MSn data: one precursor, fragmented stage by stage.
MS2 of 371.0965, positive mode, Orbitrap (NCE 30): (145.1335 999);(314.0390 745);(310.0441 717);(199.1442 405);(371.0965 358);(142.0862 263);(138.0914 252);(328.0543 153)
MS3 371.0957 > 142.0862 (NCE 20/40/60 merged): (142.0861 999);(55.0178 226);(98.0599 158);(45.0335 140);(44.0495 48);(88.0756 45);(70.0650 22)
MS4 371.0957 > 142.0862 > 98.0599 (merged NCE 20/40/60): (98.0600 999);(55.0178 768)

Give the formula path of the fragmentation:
C16H24BrN2O3+ -(C9H12BrNO)-> C7H12NO2+ -(C2H4O)-> C5H8NO+
Question: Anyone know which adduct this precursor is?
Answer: [M+H]+
Question: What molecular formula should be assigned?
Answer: C16H23BrN2O3
Question: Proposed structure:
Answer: CC1CN(C(=O)CCOc2ccccc2Br)CCN1CCO
